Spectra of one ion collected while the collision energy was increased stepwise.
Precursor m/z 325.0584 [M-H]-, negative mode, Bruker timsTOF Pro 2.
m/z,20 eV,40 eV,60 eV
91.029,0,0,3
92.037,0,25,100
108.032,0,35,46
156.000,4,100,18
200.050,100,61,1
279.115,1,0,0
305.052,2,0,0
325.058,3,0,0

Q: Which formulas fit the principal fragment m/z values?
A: 200.050 C7H10N3O2S-
Q: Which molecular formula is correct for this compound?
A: C10H13F3N4O3S
Q: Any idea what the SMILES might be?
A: CN(C)S(=O)(=O)c1ccc(NC(=O)NCC(F)(F)F)nc1
